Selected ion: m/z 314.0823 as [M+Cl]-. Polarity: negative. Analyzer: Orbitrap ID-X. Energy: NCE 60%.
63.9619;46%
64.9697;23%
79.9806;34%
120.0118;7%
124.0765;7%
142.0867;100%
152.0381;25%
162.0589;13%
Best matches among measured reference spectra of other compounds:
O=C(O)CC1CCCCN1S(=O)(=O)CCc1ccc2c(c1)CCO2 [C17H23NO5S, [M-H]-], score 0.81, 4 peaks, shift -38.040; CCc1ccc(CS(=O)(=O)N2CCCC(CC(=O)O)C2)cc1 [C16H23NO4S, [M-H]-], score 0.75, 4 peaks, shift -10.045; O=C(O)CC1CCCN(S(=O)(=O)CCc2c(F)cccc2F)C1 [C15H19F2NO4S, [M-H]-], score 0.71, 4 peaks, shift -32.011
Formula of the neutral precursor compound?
C11H21NO5S
Best-matching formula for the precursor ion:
C11H21ClNO5S-
Exercise: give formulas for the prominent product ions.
152.0381 C4H10NO3S-, 142.0867 C7H12NO2-, 79.9806 H2NO2S-, 64.9697 HO2S-, 63.9619 O2S-
Molecular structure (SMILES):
COCC(C)S(=O)(=O)NC1CCC(C(=O)O)CC1
